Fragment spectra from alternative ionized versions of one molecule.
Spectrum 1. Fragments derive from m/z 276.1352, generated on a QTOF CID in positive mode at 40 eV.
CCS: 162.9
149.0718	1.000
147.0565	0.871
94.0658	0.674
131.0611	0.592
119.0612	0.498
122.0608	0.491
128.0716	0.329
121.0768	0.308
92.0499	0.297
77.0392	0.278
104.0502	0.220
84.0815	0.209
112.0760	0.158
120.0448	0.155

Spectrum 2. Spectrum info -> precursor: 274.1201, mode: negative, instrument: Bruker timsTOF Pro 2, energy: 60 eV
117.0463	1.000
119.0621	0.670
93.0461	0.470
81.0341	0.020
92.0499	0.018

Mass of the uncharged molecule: 275.1279 from 276.1352 as [M+H]+, 275.1274 from 274.1201 as [M-H]-.
FORMULA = C14H17N3O3
FRAGMENTS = from the [M+H]+ precursor, 149.0718 C8H9N2O+, 147.0565 C8H7N2O+, 131.0611 C8H7N2+, 119.0612 C7H7N2+, 94.0658 C6H8N+
SMILES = O=C(O)C1CCCN(C(=O)c2cncnc2C2CC2)C1
